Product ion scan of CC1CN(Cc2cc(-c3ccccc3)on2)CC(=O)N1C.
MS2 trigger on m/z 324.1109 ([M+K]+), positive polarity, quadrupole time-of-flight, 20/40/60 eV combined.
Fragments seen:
Minor, below 5%: 210.0309 [C11H9KNO+] / 237.0439 [C12H10KN2O+] / 251.0588 [C13H12KN2O+] / 169.0051
Intermediate, 5-30%: 72.0451 [C3H6NO+] / 251.0212 [C12H8KN2O2+] / 236.0471 [C13H11KNO+] / 182.0004 [C9H5KNO+] / 196.0157 [C10H7KNO+] / 208.0156 [C11H7KNO+]
Dominant, above 30% of base peak: 279.0529 [C14H12KN2O2+] / 324.1109 [C16H19KN3O2+]
